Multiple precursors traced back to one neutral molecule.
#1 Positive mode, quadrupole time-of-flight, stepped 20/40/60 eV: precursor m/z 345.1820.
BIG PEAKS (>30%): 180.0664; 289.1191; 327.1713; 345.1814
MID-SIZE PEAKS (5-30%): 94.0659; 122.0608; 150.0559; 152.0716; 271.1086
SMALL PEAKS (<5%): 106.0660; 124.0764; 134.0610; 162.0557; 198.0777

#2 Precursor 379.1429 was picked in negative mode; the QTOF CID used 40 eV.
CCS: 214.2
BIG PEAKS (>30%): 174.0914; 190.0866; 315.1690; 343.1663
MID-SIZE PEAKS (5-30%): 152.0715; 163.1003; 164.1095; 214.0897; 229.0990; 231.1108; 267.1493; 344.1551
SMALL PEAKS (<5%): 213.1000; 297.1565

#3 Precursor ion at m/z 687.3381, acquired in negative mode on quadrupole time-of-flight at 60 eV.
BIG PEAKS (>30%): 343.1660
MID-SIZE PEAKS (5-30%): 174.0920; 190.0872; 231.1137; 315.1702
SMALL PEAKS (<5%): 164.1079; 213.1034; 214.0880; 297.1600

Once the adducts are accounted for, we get 344.1747 from 345.1820 as [M+H]+; 344.1735 from 379.1429 as [M+Cl]-; 344.1727 from 687.3381 as [2M-H]-.
Give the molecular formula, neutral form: C19H24N2O4. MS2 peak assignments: from the [M+H]+ precursor, 327.1713 C19H23N2O3+, 289.1191 C15H17N2O4+, 271.1086 C15H15N2O3+, 180.0664 C9H10NO3+, 150.0559 C8H8NO2+. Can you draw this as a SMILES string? CC(C)(C)c1cccc(NC(=O)c2coc(C3CCOCC3)n2)c1O.
